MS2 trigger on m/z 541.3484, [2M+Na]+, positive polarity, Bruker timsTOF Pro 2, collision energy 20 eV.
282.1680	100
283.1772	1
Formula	C13H25NO4
Fragments	282.1680 C13H25NNaO4+
